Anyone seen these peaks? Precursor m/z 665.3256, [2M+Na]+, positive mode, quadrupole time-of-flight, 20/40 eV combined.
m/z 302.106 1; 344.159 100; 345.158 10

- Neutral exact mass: 321.1689
- What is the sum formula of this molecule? C16H23N3O4
